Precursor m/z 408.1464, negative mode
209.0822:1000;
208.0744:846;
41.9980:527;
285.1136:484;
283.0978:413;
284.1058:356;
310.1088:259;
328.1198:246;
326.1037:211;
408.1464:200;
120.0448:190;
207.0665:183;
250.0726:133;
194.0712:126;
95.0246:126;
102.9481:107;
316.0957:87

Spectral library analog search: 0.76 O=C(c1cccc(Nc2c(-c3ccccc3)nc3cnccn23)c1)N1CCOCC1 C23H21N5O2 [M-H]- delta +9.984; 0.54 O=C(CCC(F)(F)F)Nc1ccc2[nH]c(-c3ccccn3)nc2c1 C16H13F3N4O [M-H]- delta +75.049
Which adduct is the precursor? [M-H]-
What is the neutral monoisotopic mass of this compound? 409.1539
Anyone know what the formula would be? C24H19N5O2
Main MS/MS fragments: 285.1136 C18H13N4-; 283.0978 C18H11N4-; 209.0822 C12H9N4-; 208.0744 C12H8N4-; 41.9980 CNO-
Telltale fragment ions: 41.9980 = cyanate
Enter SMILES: O=C(NCc1ccco1)c1cccc(Nc2c(-c3ccccc3)nc3cnccn23)c1
Compound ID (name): N-[(FURAN-2-YL)METHYL]-3-({2-PHENYLIMIDAZO[1,2-A]PYRAZIN-3-YL}AMINO)BENZAMIDE
Instrument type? Orbitrap ID-X
Which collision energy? 60% (normalized)
